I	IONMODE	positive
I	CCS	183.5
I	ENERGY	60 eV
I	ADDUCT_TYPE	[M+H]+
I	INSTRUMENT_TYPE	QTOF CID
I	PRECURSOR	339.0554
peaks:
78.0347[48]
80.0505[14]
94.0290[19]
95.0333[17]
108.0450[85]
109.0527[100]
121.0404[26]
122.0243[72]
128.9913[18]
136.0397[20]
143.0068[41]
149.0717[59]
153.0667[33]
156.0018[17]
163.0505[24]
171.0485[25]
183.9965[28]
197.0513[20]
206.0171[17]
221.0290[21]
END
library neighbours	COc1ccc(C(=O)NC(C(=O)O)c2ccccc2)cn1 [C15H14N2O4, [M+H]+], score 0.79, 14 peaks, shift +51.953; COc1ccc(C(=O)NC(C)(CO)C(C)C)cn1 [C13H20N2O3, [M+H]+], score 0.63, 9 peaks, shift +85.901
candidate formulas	C18H11ClF4 (-1.2 ppm), C14H4F2N8O (+1.5 ppm), C8H11F5N4O3S (+2.7 ppm), C15H12ClFN2O4 (+3.4 ppm), C10H11N8O2PS (+5.3 ppm); 123 CHNOPSFCl formulas within 10 ppm
formula	C15H12ClFN2O4
fragments	183.9965 C8H4ClFNO+, 163.0505 C8H7N2O2+, 143.0068 C7H5ClF+
smiles	Clc1ccc(C(NC(=O)c2ccc(OC)nc2)C(=O)O)cc1F
